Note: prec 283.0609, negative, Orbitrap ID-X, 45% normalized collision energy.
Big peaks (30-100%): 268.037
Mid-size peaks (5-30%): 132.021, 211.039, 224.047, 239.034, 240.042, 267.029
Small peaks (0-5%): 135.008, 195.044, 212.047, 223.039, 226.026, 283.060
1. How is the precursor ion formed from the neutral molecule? [M-H]-
2. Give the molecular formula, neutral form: C16H12O5
3. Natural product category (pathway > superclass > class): Shikimates and Phenylpropanoids; Isoflavonoids
4. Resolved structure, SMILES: COc1ccc(-c2coc3cc(O)cc(O)c3c2=O)cc1
5. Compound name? biochanin A
6. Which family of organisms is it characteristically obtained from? Fabaceae
